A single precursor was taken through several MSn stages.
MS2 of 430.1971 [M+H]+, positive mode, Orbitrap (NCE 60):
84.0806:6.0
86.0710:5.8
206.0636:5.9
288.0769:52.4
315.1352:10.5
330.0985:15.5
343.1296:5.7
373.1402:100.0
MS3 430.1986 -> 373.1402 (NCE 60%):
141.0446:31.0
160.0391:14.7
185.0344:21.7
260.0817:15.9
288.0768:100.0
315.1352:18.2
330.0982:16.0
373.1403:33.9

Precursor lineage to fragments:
C23H24N7O2+ -(C3H7N)-> C20H17N6O2+
Molecular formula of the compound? C23H23N7O2
Structure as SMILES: CN1CCN(c2nc(Nc3ccc4c(c3)OCO4)c3cnn(-c4ccccc4)c3n2)CC1
